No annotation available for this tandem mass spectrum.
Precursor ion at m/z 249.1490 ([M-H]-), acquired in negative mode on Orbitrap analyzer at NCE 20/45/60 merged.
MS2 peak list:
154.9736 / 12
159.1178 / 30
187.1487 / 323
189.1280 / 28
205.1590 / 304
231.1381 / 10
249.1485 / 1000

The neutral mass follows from [M-H]- as 249.1490 + 1.0073 = 250.1563 Da.
5 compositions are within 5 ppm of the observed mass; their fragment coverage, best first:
C15H22O3 -2.5 ppm, 98%
C9H23N4O2P +1.7 ppm, 53%
C8H19FN6O2 +3.7 ppm, 8%
C15H22O3 accounts for m/z 187.1487 as C14H19-, something the runner-up C9H23N4O2P cannot do.
On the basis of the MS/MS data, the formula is C15H22O3 (-2.5 ppm; 5 rings and double bonds).
With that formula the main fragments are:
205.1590 C14H21O-, loss of carbon dioxide (CO2)
187.1487 C14H19-, loss of CH2O3
159.1178 C12H15-, loss of C3H6O3
Suggested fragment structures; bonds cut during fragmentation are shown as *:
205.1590 *C1=CC2(O)CC(C)(C)CC23C(C)CCC13
187.1487 *C1=CC2(*)CC(C)(C)CC23C(C)CCC13
Spectrum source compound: CC1CCC2C(C(=O)O)=CC3(O)CC(C)(C)CC123, C15H22O3.
How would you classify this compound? Prenol lipids / Sesquiterpenoids
